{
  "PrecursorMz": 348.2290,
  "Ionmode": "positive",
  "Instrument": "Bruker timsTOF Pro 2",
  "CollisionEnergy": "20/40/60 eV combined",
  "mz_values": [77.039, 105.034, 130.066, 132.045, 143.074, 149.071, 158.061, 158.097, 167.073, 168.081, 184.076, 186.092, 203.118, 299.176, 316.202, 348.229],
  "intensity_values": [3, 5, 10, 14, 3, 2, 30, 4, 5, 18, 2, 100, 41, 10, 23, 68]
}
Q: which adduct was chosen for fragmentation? [M+H]+. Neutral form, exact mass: 347.2209. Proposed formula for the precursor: C19H30N3O3+. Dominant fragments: 203.118 C12H15N2O+; 186.092 C12H12NO+; 158.061 C10H8NO+. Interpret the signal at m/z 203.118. C12H15N2O+. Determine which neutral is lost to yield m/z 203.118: C7H15NO2. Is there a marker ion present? 105.034 = benzoyl. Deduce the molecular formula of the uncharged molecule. C19H29N3O3. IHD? 7. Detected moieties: amide; methoxy; secondary amine; aniline nitrogen; benzene ring; piperidine. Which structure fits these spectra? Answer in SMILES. COC1(CNC2CCCN(c3ccccc3C(N)=O)C2)CCOCC1.
